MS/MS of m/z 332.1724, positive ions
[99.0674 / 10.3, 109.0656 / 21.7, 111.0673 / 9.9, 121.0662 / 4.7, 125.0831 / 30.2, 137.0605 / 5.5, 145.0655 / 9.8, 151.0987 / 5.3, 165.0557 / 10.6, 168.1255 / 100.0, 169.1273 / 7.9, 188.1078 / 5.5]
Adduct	[M+H]+
Neutral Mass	331.1644
Candidate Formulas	C10H27Cl2N7O (-0.9 ppm), C16H21N5O3 (+2.1 ppm), C10H23F2N5O5 (-4.8 ppm), C13H27F2NO4S (+6.8 ppm), C9H26N5O6P (+9.2 ppm); 35 CHNOPSFCl formulas within 10 ppm
Formula	C16H21N5O3
Fragments	168.1255 C7H14N5+; 165.0557 C9H9O3+; 125.0831 C5H9N4+; 109.0656 C7H9O+; 99.0674 C3H7N4+
Smiles	COc1cccc(C(C(=O)O)N2CCN(c3nncn3C)CC2)c1
Instrument	Bruker timsTOF Pro 2
Collision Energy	40 eV
Ccs	175.2
